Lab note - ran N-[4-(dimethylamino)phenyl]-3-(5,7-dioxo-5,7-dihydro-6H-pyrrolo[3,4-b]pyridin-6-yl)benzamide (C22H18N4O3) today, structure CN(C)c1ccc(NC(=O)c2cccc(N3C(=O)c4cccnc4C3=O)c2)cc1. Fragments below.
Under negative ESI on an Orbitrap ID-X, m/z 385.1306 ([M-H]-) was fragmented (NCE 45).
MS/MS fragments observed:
strong (>30%): 147.0188
medium (5-30%): 250.0363 369.0970
weak (<5%): 195.0550 222.0420 370.1042
